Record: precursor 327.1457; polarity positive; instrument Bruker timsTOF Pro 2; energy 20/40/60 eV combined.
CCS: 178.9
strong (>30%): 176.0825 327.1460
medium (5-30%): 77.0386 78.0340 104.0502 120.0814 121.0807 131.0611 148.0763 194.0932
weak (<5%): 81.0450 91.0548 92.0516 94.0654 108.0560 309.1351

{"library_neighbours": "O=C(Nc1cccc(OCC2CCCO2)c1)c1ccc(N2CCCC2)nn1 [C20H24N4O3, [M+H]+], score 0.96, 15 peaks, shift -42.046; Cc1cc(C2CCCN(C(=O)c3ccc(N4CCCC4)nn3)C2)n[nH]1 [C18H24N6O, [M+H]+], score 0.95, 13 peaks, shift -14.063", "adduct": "[M+H]+", "neutral_mass": "326.1379", "candidate_formulas": "C17H18N4O3 (+1.6 ppm), C11H19N8O2P (+4.8 ppm), C14H24F2O4S (+6.4 ppm); 46 CHNOPSFCl formulas within 10 ppm", "formula": "C17H18N4O3", "smiles": "O=C(O)Cc1ccccc1NC(=O)c1ccc(N2CCCC2)nn1"}
